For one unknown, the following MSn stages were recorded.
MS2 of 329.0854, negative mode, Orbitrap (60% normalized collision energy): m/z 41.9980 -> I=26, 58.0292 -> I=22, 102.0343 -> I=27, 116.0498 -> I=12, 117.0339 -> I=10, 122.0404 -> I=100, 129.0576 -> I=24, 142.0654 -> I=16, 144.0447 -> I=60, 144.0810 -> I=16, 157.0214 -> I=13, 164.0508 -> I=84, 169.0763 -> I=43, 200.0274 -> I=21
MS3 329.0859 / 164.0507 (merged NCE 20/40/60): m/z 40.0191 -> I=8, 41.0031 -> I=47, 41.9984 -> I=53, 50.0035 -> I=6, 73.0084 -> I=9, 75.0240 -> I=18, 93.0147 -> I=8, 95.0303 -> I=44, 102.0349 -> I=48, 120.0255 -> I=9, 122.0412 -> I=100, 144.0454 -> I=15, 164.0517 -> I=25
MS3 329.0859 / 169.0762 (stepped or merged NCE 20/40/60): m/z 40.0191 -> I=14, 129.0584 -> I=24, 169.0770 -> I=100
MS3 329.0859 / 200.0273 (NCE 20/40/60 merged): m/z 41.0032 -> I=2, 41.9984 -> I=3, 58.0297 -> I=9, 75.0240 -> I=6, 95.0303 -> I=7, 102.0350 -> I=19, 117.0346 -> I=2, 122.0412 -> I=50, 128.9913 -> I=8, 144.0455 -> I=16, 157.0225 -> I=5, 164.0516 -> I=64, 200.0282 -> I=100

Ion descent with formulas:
C18H15ClFN2O-, minus C7H6ClFO gives C11H9N2-
Note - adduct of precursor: [M-H]-. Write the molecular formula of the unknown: C18H16ClFN2O. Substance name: N-[(3-CHLORO-4-FLUOROPHENYL)METHYL]-3-(1H-INDOL-5-YL)PROPANAMIDE. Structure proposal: O=C(CCc1ccc2[nH]ccc2c1)NCc1ccc(F)c(Cl)c1.
